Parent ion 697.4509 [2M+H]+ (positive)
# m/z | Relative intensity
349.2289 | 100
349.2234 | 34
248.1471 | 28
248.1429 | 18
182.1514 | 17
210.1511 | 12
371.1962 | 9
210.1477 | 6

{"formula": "C20H29FN2O2", "precursor_ion": "C40H59F2N4O4+", "fragments": "349.2289 C20H30FN2O2+; 210.1477 C12H20NO2+", "smiles": "CC(C)(C)C(=O)NC1CCC(C(=O)NCCc2cccc(F)c2)CC1", "instrument": "Bruker timsTOF Pro 2", "collision_energy": "40 eV", "ccs": "274.3"}
